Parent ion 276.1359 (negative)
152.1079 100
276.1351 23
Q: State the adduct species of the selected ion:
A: [M-H]-
Q: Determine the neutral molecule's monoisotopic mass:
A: 277.1426
Q: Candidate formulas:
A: C14H19N3O3 (+1.9 ppm), C12H21F2N3S (+2.7 ppm), C8H20N7O2P (+5.7 ppm), C9H19F4N3O2 (+6.6 ppm), C12H16FN7 (-7.0 ppm); 11 CHNOPSFCl formulas within 10 ppm
Q: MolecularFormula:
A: C14H19N3O3
Q: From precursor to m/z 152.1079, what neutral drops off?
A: C5H4N2O2
Q: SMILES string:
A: O=C(O)Cn1ccc(NC(=O)CC2CC3CCC2C3)n1
Q: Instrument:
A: Bruker timsTOF Pro 2
Q: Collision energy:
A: 20 eV
Q: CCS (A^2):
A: 173.4
